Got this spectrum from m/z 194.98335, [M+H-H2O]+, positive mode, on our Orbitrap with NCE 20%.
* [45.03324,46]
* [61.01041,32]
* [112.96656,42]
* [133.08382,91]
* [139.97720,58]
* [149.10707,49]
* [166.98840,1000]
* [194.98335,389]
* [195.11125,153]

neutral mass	211.9867
candidate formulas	C5H3F3N2O2S (-0.4 ppm), C4H6Cl2N4O2 (-0.7 ppm), C10H6ClFS (+1.7 ppm), C8H5O5P (-3.9 ppm), C8H2F2N2OS (+4.9 ppm); 8 CHNOPSFCl formulas within 5 ppm
formula	C5H3F3N2O2S
fragments	166.98840 C4H2F3N2S+
smiles	Nc1nc(C(=O)O)c(C(F)(F)F)s1
